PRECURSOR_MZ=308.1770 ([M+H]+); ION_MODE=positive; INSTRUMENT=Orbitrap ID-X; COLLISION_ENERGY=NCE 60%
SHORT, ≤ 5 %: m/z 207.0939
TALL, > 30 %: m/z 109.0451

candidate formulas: C16H22FN3O2 (+0.4 ppm), C17H26NO2P (-1.3 ppm), C11H23ClFN7 (+3.2 ppm), C13H23F2N3O3 (-3.3 ppm), C11H22F5N3O (+4.6 ppm); 9 CHNOPSFCl formulas within 5 ppm
formula: C16H22FN3O2
diagnostic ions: 109.0451 = fluorobenzyl
smiles: CC(C)CNC(=O)CN1CCN(Cc2ccc(F)cc2)C1=O
name: 2-{3-[(4-FLUOROPHENYL)METHYL]-2-OXOIMIDAZOLIDIN-1-YL}-N-(2-METHYLPROPYL)ACETAMIDE
